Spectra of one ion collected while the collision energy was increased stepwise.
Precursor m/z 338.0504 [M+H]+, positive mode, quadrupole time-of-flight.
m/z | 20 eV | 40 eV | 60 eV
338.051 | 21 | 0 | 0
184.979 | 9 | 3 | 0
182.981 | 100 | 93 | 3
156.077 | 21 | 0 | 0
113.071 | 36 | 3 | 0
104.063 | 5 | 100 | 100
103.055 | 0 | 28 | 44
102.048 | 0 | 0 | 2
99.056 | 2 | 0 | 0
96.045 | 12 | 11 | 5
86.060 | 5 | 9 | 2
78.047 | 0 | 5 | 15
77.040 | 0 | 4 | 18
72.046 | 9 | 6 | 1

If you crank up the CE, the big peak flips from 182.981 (C8H8Br+) to 104.063 (C8H8+).
formula	C14H16BrN3O2
smiles	Cc1noc(C)c1NC(=O)NC(C)c1ccccc1Br
